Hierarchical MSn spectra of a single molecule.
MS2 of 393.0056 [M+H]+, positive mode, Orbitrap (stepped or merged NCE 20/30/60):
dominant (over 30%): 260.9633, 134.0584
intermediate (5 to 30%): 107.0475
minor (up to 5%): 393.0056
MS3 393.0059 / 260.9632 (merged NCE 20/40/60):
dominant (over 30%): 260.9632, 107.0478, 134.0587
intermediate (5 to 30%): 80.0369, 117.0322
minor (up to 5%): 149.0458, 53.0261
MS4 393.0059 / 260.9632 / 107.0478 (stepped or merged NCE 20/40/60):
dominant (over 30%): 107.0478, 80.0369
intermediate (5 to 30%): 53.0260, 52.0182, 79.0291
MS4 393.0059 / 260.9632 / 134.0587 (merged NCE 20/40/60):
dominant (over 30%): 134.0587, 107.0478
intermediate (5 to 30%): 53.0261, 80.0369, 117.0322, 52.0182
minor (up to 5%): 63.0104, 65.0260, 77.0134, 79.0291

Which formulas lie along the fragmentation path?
C11H14IN4O4+, minus C5H8O4 gives C6H6IN4+, minus I gives C6H6N4+
formula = C11H13IN4O4
smiles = Nc1ncnc2c1c(I)cn2C1OC(CO)C(O)C1O
name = 5-Iodotubercidin
